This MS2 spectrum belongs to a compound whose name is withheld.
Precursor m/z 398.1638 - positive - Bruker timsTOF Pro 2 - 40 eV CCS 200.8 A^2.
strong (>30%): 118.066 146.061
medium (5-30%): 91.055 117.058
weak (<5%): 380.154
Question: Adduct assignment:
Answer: [M+H]+
Question: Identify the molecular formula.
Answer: C22H24ClN3O2
Question: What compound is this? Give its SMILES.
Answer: CC1CCCCN1C(=O)c1ccc(NC(=O)C2(c3ccccn3)CC2)cc1Cl
